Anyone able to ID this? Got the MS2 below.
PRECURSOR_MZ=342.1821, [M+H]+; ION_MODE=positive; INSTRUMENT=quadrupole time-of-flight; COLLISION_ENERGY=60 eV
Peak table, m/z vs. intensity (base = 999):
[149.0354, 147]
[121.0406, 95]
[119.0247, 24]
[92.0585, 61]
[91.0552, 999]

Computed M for [M+H]+: 342.1821 - 1.0073 = 341.1748
A 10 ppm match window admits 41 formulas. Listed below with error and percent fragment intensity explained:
C12H23N9OS +0.6 ppm, 100%
C16H24FN3O4 -0.8 ppm, 100%
C19H23N3O3 +2.6 ppm, 100%
Fragment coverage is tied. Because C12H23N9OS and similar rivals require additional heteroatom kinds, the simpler C19H23N3O3 is chosen (+2.6 ppm; RDBE 10).
Key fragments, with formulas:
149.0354 C7H5N2O2+, loss of C12H19NO
121.0406 C6H5N2O+, loss of C13H19NO2
91.0552 C7H7+, loss of C12H17N3O3; benzyl/tropylium
Q: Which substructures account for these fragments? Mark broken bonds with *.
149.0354 *COc1cc(NC(*)=O)ccn1
91.0552 *Cc1ccccc1
Structure: CC1CN(C(=O)Nc2ccnc(OCc3ccccc3)c2)CC1CO (C19H23N3O3).
